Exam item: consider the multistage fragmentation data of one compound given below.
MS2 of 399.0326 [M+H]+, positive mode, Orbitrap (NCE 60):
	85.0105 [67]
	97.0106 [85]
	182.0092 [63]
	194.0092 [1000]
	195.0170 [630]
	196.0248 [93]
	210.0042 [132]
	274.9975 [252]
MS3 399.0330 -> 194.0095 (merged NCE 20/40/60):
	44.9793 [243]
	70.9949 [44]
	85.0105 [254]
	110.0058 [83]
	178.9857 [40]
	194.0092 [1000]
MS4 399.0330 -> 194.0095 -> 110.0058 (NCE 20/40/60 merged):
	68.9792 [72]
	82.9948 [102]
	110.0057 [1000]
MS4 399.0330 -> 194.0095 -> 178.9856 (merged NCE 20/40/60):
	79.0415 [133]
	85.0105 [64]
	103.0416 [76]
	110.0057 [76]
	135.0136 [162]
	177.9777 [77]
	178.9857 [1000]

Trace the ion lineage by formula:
C16H19N2O2S4+ -(C7H11NO2S2)-> C9H8NS2+ -(C4H4S)-> C5H4NS+
C16H19N2O2S4+ -(C7H11NO2S2)-> C9H8NS2+ -(CH3)-> C8H5NS2+
{"formula": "C16H18N2O2S4", "smiles": "CCc1csc(-c2ccc(S(=O)(=O)NC(CC)c3cccs3)s2)n1", "name": "5-(4-ETHYL-1,3-THIAZOL-2-YL)-N-[1-(THIOPHEN-2-YL)PROPYL]THIOPHENE-2-SULFONAMIDE"}
